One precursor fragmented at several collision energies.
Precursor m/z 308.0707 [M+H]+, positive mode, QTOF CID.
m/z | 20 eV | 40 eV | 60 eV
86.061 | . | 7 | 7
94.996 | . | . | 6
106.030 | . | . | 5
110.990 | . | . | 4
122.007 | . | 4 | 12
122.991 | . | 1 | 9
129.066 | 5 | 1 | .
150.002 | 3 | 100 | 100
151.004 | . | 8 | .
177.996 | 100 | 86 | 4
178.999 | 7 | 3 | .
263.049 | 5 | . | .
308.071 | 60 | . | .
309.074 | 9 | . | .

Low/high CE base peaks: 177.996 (C8H4NO2S+) / 150.002 (C7H4NOS+).
1. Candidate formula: C13H13N3O4S
2. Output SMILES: C1(C(N)=O)CN(C(=O)c2cnc(-c3ccco3)s2)CCO1
